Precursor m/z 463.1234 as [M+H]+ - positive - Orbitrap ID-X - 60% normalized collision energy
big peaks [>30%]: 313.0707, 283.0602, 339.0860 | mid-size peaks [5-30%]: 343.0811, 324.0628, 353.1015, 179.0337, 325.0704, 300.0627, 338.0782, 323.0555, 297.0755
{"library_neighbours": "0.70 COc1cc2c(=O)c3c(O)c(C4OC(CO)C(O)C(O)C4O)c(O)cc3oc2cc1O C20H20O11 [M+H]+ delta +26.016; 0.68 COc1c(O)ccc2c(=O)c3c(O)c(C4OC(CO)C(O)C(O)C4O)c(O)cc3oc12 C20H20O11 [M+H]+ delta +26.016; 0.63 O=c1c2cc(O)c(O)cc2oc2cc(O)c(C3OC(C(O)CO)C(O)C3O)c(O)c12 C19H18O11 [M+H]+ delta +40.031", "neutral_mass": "462.1162", "candidate_formulas": "C22H22O11 (-0.2 ppm), C17H19N8O6P (-0.9 ppm), C20H23F4N2O2PS (+1.6 ppm), C21H17F3N4O5 (+2.2 ppm); 181 CHNOPSFCl formulas within 5 ppm", "formula": "C22H22O11", "smiles": "c1(-c2cc(=O)c3c(O)c(C4OC(CO)C(O)C(O)C4O)c(OC)cc3o2)ccc(O)c(O)c1", "name": "Swertiajaponin", "reported_from": "Swertia japonica, Swertia leducii and 5 more"}
